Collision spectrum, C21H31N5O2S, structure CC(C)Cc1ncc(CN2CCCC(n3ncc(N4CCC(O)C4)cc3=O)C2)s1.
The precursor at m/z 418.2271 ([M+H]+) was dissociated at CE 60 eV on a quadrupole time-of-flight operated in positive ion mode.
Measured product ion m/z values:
# mz;norm. int.;label
112.022;100;C5H6NS+
154.069;25;C8H12NS+
98.006;13;C4H4NS+
182.093;11;C8H12N3O2+
84.081;6;C5H10N+
70.996;4;
85.011;2;
